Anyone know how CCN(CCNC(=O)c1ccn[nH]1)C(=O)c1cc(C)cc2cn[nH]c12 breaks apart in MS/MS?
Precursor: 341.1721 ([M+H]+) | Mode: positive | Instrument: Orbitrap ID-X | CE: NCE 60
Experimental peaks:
72.0807 28 C4H10N+
95.0239 24 C4H3N2O+
104.0494 66
131.0603 51 C8H7N2+
158.0713 45 C9H8N3+
159.0553 40 C9H7N2O+
166.0977 22 C8H12N3O+
177.0660 100
